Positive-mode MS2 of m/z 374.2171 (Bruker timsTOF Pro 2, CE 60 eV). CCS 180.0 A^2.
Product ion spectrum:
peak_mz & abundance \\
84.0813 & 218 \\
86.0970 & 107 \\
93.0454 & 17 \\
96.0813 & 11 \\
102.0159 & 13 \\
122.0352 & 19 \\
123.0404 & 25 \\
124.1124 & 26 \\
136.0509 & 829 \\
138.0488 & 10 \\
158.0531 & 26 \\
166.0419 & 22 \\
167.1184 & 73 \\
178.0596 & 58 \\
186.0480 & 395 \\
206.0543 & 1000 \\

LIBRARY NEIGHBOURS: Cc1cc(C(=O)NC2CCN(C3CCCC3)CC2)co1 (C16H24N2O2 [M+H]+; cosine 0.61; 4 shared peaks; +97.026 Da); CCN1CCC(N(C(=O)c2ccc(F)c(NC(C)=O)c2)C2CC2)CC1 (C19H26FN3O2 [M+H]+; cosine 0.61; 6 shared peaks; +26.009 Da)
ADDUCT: [M+H]+
CANDIDATE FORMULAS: C13H32ClN5O5 (+1.7 ppm), C17H26F3N5O (+2.4 ppm), C19H35NO2S2 (-2.9 ppm); 43 CHNOPSFCl formulas within 10 ppm
FORMULA: C17H26F3N5O
FRAGMENTS: 206.0543 C7H7F3N3O+, 186.0480 C7H6F2N3O+, 136.0509 C6H6N3O+, 86.0970 C5H12N+, 84.0813 C5H10N+
DIAGNOSTIC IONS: 84.0813 = tetrahydropyridinium (piperidine type)
SMILES: Cc1cc(NC(=O)N2CCC(N3CCCCC3)CC2)nn1CC(F)(F)F
NAME: N-[5-methyl-1-(2,2,2-trifluoroethyl)-1H-pyrazol-3-yl]-[1,4'-bipiperidine]-1'-carboxamide
